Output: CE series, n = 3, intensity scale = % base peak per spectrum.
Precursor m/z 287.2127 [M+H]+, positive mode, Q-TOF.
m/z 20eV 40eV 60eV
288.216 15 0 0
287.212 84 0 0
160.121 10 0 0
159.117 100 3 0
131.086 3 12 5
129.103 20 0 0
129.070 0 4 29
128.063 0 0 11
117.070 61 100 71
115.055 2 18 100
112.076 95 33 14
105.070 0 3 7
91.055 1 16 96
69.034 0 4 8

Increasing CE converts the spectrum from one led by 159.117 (C12H15+) to one led by 115.055 (C9H7+).
Note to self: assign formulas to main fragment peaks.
159.117 C12H15+, 131.086 C10H11+, 129.103 C6H13N2O+, 129.070 C10H9+, 128.063 C10H8+, 117.070 C9H9+, 115.055 C9H7+, 112.076 C6H10NO+
Chemical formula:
C18H26N2O
Top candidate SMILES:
CC1(C)C(NCCNC(=O)C2CC2)CC1c1ccccc1
